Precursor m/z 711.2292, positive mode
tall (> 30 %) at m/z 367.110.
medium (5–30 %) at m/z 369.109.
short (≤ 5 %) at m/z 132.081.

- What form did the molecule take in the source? [2M+Na]+
- Give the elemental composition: C18H20N2O3S
- Identify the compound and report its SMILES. CNS(=O)(=O)CC(=O)N1Cc2ccccc2C(c2ccccc2)C1
- Instrument: Bruker timsTOF Pro 2
- CE: 60 eV
- Collision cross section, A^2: 257.4
